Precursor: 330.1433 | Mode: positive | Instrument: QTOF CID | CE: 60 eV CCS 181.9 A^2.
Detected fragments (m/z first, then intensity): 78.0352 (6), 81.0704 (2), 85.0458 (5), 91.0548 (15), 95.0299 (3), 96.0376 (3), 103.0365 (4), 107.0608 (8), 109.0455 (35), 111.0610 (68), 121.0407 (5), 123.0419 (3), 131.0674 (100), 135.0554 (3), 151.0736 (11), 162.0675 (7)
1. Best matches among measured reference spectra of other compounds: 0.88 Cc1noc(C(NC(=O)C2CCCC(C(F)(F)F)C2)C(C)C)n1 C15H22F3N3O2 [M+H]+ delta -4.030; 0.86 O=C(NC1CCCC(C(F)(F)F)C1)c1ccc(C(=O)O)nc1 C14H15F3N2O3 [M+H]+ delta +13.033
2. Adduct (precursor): [M+H]+
3. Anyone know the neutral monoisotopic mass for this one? 329.1351
4. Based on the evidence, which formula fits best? C15H18F3N3O2
5. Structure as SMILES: CNC(=O)c1ccc(C(=O)NC2CCC(C(F)(F)F)CC2)cn1
